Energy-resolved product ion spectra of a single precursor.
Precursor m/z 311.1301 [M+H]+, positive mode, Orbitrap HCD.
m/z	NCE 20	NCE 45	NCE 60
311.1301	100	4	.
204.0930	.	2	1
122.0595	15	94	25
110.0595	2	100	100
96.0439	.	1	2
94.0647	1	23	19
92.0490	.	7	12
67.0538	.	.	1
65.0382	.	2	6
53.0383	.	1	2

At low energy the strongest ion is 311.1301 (C17H16FN4O+), but at high energy 110.0595 (C6H8NO+) outgrows it.
Label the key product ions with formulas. 122.0595 C7H8NO+; 110.0595 C6H8NO+; 94.0647 C6H8N+; 92.0490 C6H6N+. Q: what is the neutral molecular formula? C17H15FN4O. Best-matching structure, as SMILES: COc1ncccc1CNc1ncnc(-c2ccccc2)c1F.
